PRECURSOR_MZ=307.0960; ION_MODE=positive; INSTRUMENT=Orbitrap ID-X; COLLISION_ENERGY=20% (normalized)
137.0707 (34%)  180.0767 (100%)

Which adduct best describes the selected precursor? [M+H]+. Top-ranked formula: C14H15ClN4O2. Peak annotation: 180.0767 C8H10N3O2+; 137.0707 C7H9N2O+. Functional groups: urea; benzene ring; aryl chloride. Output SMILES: O=C(NCCCn1ncccc1=O)Nc1ccc(Cl)cc1.
